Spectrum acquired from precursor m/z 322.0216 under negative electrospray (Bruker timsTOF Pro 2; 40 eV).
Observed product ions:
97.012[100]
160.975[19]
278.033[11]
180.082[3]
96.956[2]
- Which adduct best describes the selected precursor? [M-H]-
- Propose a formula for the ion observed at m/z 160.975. C5H5O2S2-
- Loss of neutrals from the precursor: CO2 (carbon dioxide) to 278.033
- Which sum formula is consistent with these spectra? C14H13NO4S2
- Any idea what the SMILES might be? Cc1ccc(S(=O)(=O)N2CC(C(=O)O)c3ccccc32)s1
- Title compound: 1-[(5-methylthiophen-2-yl)sulfonyl]-2,3-dihydro-1H-indole-3-carboxylic acid
